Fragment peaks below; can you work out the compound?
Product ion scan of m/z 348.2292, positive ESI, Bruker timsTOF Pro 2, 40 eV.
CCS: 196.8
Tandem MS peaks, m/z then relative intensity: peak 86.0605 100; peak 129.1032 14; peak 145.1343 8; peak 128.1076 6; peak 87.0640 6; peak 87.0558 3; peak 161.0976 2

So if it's [M+H]+, the molecule itself is 348.2292 - 1.0073 = 347.2219 Da.
Accurate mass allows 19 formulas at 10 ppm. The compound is C19H29N3O3 (+3.0 ppm, 7 rings plus double bonds).
Taking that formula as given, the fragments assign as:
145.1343 C7H17N2O+, loss of C12H13NO2
129.1032 C6H13N2O+, loss of C13H17NO2
128.1076 C7H14NO+, loss of C12H16N2O2
86.0605 C4H8NO+, loss of C15H22N2O2
Bond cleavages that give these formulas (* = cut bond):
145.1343 *N(CCNC(C)=O)C(C)C
86.0605 *CCNC(C)=O
All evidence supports C19H29N3O3 with the connectivity c1ccc(C2CC(NC(=O)N(CCNC(C)=O)C(C)C)C2)cc1OC.
